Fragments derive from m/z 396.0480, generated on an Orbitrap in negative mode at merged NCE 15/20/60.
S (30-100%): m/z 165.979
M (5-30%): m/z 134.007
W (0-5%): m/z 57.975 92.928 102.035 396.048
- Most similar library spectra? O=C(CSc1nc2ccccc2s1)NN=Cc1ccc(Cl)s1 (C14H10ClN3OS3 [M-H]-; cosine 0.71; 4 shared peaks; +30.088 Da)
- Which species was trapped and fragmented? [M-H]-
- Possible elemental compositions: C11H17ClN5O7P (-0.3 ppm), C19H15N3O3S2 (-0.5 ppm), C17H17FNO5PS (+0.9 ppm), C11H23Cl2FN3O3PS (-1.5 ppm), C12H12F4N5O4P (-2.6 ppm); 97 CHNOPSFCl formulas within 5 ppm
- Give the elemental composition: C19H15N3O3S2
- MS2 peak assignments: 165.979 C7H4NS2-; 134.007 C7H4NS-
- Candidate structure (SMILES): COc1cc(C=C(C#N)C(N)=O)cc(CSc2nc3ccccc3s2)c1O
- Identified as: Tyrphostin AG 825
